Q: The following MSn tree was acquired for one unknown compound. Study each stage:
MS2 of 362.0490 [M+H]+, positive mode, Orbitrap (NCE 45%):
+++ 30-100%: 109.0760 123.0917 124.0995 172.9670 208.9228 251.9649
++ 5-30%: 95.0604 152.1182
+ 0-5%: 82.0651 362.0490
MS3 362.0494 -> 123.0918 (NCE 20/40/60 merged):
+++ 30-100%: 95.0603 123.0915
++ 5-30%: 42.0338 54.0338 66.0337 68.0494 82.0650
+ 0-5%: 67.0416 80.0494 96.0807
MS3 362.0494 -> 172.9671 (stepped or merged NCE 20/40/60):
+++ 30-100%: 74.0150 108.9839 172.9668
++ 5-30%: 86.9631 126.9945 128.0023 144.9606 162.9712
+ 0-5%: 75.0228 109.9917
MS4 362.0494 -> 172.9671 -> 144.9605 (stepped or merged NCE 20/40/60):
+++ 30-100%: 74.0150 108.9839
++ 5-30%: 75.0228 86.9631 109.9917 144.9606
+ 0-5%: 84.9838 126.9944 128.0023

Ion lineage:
C14H18Cl2N3O2S+ -(C7H7Cl2NO2S)-> C7H11N2+
1. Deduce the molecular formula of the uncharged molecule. C14H17Cl2N3O2S
2. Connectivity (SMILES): CCn1ncc(CN(C)S(=O)(=O)c2cc(Cl)ccc2Cl)c1C
